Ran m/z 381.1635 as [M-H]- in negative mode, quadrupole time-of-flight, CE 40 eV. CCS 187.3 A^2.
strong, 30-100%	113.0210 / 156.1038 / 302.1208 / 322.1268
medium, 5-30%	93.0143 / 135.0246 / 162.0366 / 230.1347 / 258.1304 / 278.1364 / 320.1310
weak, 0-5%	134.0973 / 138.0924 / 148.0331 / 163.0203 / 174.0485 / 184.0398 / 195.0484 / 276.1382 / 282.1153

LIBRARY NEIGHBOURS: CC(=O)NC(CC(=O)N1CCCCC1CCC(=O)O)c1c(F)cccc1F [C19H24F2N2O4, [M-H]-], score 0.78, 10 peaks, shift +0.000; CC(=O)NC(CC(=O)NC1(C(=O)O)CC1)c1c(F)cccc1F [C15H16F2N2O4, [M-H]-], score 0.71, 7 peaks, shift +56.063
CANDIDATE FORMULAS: C19H24F2N2O4 (+0.9 ppm), C15H23FN8OS (+2.1 ppm), C22H23F5 (-3.2 ppm), C17H21F3N6O (-5.5 ppm); 88 CHNOPSFCl formulas within 10 ppm
FORMULA: C19H24F2N2O4
FRAGMENTS: 322.1268 C17H18F2NO3-; 156.1038 C8H14NO2-; 113.0210 C6H3F2-
SMILES: C1(CCC(=O)O)CCCN(C(=O)CC(NC(C)=O)c2c(F)cccc2F)C1
